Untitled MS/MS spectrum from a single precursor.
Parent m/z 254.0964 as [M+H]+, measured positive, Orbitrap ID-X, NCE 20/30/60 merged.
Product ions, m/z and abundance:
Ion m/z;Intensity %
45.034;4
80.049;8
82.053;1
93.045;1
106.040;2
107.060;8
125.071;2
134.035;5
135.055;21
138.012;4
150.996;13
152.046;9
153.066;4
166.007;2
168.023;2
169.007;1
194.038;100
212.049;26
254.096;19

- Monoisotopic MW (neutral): 253.0885
- Any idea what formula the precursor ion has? C11H16N3O2S+
- Key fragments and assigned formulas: 212.049 C8H10N3O2S+, 194.038 C8H8N3OS+, 150.996 C6H3N2OS+, 138.012 C5H4N3S+, 45.034 C2H5O+
- Suggest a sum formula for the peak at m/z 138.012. C5H4N3S+
- Parent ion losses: C3H6 (propene) to 212.049
- Candidate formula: C11H15N3O2S
- Index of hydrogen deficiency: 6
- Assigned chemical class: Organoheterocyclic compounds > Pyrrolopyrimidines
- Substructure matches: pyrimidine
- Top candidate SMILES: CC(C)OCCn1c(=S)[nH]c(=O)c2[nH]ccc21
- What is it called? Verdiperstat
